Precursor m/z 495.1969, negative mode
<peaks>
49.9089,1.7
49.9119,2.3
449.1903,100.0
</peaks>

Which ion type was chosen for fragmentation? [M+HCOO]-. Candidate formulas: C21H25F3N6O2 (-0.9 ppm), C15H33ClF2N6O3S (-1.0 ppm), C13H27ClF4N10O (-1.6 ppm), C19H38F3O2PS2 (-3.5 ppm); 98 CHNOPSFCl formulas within 5 ppm. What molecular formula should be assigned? C21H25F3N6O2. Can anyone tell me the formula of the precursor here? C22H26F3N6O4-. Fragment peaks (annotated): 449.1903 C21H24F3N6O2-. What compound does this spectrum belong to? Leniolisib. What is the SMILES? CCC(=O)N1CCC(Nc2ncnc3c2CN(c2cnc(OC)c(C(F)(F)F)c2)CC3)C1. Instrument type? Orbitrap ID-X. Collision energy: NCE 15%.
